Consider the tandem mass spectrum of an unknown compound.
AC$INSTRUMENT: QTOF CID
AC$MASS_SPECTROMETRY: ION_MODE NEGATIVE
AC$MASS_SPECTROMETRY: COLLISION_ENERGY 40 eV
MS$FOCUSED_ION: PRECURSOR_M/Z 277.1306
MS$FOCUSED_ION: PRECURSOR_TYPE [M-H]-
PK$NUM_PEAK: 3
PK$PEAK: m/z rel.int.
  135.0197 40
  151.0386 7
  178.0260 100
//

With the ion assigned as [M-H]-, the free molecule has mass 277.1306 + 1.0073 = 278.1379.
The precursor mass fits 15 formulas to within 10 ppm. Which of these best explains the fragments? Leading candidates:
C13H18N4O3 -0.1 ppm, 100%
C11H20F2N4S +0.7 ppm, 73%
C8H19ClN8O +3.0 ppm, 100%
C8H18F4N4O2 +4.6 ppm, 68%
C11H23N2O4P -6.0 ppm, 68%
Tied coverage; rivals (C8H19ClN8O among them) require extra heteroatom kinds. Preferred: C13H18N4O3, -0.1 ppm, RDBE 7.
Peak-by-peak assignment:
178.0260 C7H4N3O3-, loss of C6H13N
135.0197 C6H3N2O2-, loss of C7H14N2O
Cleaved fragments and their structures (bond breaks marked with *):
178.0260 *Oc1ncc(NC(*)=O)cc1C(N)=O
135.0197 *Oc1ncc(*)cc1C(N)=O
Compound: O(C)c1ncc(NC(=O)C2CCNCC2)cc1C(N)=O; Formula: C13H18N4O3
